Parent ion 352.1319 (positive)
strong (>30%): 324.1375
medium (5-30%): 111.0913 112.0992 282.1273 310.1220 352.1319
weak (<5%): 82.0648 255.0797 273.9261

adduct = [M+H]+
formula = C16H21N3O4S
neutral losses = CO (carbon monoxide) to 324.1375; C2H2O (ketene) to 310.1220
smiles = CC(=O)Nc1cc(S(=O)(=O)N2CCN(C3CC3)C(=O)C2)ccc1C
instrument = Orbitrap ID-X
collision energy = NCE 20%
